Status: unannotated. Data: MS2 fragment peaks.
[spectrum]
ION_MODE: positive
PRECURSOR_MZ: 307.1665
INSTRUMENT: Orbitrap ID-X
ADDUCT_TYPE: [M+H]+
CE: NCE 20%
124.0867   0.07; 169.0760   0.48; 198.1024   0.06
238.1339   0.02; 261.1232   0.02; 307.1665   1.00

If [M+H]+ is correct, the neutral compound is 307.1665 - 1.0073 = 306.1592 Da.
Formula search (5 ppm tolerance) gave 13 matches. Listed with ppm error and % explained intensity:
C17H18N6 -0.2 ppm, 97%
C9H22N8O2S +1.9 ppm, 11%
C14H19FN6O -4.0 ppm, 97%
C16H22F4O -4.8 ppm, 13%
Fragment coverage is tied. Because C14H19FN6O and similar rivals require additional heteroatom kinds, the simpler C17H18N6 is chosen (-0.2 ppm; RDBE 12).
So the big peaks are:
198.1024 C12H12N3+, loss of C5H7N3
169.0760 C11H9N2+, loss of C6H10N4
124.0867 C6H10N3+, loss of C11H9N3
Each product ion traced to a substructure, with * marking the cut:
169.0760 *Cc1ccc(-c2cncnc2)cc1
124.0867 *CC(C*)Cn1cncn1
The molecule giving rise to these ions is c1ncnn1CC1CN(Cc2ccc(-c3cncnc3)cc2)C1 (C17H18N6).
